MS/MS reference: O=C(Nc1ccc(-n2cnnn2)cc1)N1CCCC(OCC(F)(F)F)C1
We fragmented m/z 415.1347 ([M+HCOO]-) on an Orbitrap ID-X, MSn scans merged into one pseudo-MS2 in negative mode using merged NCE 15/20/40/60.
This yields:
MZ | INTENSITY | assignment
41.998 | 9 | CNO-
68.995 | 21 | CF3-
131.025 | 9 | C7H3N2O-
158.036 | 100 | 
241.109 | 13 | 
269.115 | 21 | C13H13N6O-
341.123 | 18 | 
369.129 | 93 | C15H16F3N6O2-
